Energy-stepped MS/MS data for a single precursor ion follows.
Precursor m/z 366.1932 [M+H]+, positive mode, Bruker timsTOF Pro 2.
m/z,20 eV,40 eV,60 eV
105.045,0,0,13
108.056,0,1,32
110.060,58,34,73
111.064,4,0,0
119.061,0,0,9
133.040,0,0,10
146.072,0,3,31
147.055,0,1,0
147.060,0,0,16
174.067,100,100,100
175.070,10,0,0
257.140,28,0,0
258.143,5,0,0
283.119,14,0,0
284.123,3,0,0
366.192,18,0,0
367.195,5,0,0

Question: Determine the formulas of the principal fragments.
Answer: 257.140 C14H17N4O+, 174.067 C9H8N3O+, 146.072 C8H8N3+, 110.060 C6H8NO+
Question: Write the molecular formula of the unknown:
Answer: C20H23N5O2
Question: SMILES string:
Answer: Cc1cc2ncc(C(=O)N3CCC(Oc4ccncc4C)CC3)c(C)n2n1
